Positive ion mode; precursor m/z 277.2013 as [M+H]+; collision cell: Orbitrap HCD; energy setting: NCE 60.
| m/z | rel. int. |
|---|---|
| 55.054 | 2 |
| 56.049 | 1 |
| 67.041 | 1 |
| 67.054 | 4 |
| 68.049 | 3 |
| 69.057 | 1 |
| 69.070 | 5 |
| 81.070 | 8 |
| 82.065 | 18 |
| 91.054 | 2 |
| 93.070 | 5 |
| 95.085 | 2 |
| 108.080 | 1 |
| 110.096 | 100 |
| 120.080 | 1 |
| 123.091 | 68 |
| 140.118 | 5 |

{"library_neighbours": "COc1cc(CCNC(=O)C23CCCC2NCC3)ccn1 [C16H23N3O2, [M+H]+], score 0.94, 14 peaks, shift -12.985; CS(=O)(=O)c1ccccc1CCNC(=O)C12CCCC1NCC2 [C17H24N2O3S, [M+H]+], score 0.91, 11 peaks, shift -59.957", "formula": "C15H24N4O", "groups": "amide, secondary amine, pyrrolidine, pyrazole", "smiles": "Cn1nc(CCNC(=O)C23CCCC2NCC3)cc1C"}
